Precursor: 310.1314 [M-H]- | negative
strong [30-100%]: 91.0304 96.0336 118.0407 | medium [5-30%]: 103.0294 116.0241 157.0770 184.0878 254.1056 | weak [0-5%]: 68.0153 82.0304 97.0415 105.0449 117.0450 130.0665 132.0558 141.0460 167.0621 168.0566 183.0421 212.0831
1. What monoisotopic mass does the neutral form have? 311.1382
2. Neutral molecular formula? C16H17N5O2
3. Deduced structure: Cc1cc(NC(=O)C2CCN(c3ccc(C#N)cn3)CC2)no1
4. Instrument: Bruker timsTOF Pro 2
5. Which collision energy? 60 eV
6. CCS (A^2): 183.2
